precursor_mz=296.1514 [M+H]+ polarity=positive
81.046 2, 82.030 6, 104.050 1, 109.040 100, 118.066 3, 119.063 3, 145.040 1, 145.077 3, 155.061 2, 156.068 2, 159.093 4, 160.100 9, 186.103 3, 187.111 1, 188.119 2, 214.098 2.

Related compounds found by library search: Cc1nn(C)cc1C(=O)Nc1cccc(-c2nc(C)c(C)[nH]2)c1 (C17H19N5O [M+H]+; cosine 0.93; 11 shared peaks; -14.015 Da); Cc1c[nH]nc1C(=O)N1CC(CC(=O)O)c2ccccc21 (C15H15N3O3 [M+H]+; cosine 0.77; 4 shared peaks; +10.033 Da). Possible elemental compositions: C13H18FN5O2 (-1.1 ppm), C16H17N5O (+2.8 ppm), C8H18F5N5O (+3.3 ppm), C11H23FN3O3P (-6.7 ppm); 20 CHNOPSFCl formulas within 10 ppm. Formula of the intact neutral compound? C16H17N5O. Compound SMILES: Cc1nc(-c2cccc(NC(=O)c3cnn(C)c3)c2)[nH]c1C. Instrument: Bruker timsTOF Pro 2. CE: 60 eV. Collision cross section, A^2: 179.8.
